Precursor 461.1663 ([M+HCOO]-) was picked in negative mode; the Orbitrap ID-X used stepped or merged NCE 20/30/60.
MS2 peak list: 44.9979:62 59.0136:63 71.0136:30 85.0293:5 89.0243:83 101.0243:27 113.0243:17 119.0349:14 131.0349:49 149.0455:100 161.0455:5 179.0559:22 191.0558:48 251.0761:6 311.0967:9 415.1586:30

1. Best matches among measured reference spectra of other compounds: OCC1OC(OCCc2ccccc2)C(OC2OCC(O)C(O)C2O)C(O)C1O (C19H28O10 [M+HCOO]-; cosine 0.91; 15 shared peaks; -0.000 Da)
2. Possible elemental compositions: C19H28O10 (-0.4 ppm), C10H25ClF4N8O3 (+1.6 ppm), C18H32ClF2O4P (-3.3 ppm); 71 CHNOPSFCl formulas within 5 ppm
3. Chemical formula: C19H28O10
4. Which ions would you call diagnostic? 113.0243 = hexuronic-acid or hexose ring fragment; 59.0136 = acetate or sugar cross-ring ion
5. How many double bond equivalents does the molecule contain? 6
6. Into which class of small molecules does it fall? Organooxygen compounds / Carbohydrates and carbohydrate conjugates
7. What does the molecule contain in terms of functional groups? alcohol, glycoside, benzene ring
8. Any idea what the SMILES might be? OC1C(OCC2OC(OCCc3ccccc3)C(O)C(O)C2O)OCC(O)C1O
9. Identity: 2-Phenylethyl beta-primeveroside
